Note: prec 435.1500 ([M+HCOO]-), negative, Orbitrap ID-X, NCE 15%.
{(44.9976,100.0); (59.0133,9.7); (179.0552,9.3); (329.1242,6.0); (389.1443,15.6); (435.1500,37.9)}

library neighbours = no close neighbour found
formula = C17H26O10
fragments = 389.1443 C17H25O10-; 329.1242 C15H21O8-; 179.0552 C6H11O6-; 59.0133 C2H3O2-; 44.9976 CHO2-
diagnostic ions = 59.0133 = acetate or sugar cross-ring ion
np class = Terpenoids / Monoterpenoids
groups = ester, alcohol, glycoside
smiles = CC(=O)OC1(C)CCC2(O)C=COC(OC3OC(CO)C(O)C(O)C3O)C21
name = reptoside
